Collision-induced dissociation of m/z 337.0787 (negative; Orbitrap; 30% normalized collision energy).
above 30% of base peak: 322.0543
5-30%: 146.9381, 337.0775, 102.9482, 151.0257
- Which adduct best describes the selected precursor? [M]-
- Determine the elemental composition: C14H10F3N5O2
- Identify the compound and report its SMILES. Cn1nc(-c2ccc(C(F)(F)F)cc2)nc2c(=O)n(C)c(=O)nc1-2
- Name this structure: Walrycin B
